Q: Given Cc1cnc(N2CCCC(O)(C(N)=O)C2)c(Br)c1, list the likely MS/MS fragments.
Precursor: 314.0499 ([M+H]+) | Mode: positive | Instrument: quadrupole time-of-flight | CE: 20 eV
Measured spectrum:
intense at m/z 269.0290 [C11H14BrN2O+]; 314.0504 [C12H17BrN3O2+].
moderate at m/z 198.9874 [C7H8BrN2+]; 253.0342 [C11H14BrN2+]; 297.0240 [C12H14BrN2O2+].
